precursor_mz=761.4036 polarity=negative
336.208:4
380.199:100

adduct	[2M-H]-
formula	C22H27N3O3
fragments	380.199 C22H26N3O3-, 336.208 C21H26N3O-
smiles	Cc1cccc(C)c1NC(=O)CN1CCN(Cc2cccc(C(=O)O)c2)CC1
name	3-[(4-{[(2,6-dimethylphenyl)carbamoyl]methyl}piperazin-1-yl)methyl]benzoic acid
instrument	Bruker timsTOF Pro 2
collision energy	40 eV
ccs	279.6
